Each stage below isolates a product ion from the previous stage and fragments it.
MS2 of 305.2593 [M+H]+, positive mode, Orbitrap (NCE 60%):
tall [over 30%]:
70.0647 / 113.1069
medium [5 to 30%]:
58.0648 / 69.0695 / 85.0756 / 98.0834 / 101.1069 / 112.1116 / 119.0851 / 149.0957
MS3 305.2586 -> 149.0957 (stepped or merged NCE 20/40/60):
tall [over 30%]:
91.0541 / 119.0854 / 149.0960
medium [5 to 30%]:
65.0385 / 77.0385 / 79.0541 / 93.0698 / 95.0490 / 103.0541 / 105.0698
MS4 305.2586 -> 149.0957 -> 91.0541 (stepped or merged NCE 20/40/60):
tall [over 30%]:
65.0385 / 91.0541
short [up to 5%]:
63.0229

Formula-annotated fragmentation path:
C19H33N2O+ -(C9H20N2)-> C10H13O+ -(C3H6O)-> C7H7+
Which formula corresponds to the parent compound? C19H32N2O. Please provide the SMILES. N1(C)CCN(CCCCCOc2c(C)ccc(C)c2C)CC1. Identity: 5-(4-methyl-1-piperazinyl)pentyl 2,3,6-trimethylphenyl ether.
